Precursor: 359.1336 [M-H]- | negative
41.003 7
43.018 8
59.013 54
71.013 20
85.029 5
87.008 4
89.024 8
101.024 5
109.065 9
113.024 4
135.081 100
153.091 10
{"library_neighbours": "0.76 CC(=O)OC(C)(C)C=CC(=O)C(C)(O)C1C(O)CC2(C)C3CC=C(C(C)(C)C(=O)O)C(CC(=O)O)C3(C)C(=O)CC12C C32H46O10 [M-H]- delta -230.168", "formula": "C16H24O9", "precursor_ion": "C16H23O9-", "fragments": "135.081 C9H11O-; 71.013 C3H3O2-; 59.013 C2H3O2-", "class": "Lipids and lipid-like molecules > Prenol lipids > Terpene glycosides", "np_class": "Terpenoids > Monoterpenoids", "smiles": "CC1CCC2C(C(=O)O)=COC(OC3OC(CO)C(O)C(O)C3O)C12", "name": "8-Epideoxyloganic acid", "instrument": "Orbitrap ID-X", "collision_energy": "NCE 60"}
